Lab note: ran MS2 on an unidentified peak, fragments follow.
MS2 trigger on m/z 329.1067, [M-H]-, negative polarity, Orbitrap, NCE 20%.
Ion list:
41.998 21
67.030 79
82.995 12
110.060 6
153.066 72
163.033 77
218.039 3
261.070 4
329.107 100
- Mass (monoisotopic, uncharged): 330.1150
- Which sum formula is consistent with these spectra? C16H18N4O2S
- In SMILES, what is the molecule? Cc1noc(C)c1CC(=O)NCC(c1cccs1)n1cccn1
